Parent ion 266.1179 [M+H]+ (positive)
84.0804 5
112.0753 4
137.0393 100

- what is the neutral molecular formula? C14H16FNO3
- Give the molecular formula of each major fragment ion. 137.0393 C8H6FO+, 112.0753 C6H10NO+, 84.0804 C5H10N+
- Which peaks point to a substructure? 84.0804 = tetrahydropyridinium (piperidine type)
- Top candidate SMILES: Cc1cc(C(=O)N2CCCC(C(=O)O)C2)ccc1F
- Instrument: Orbitrap ID-X
- Collision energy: NCE 30
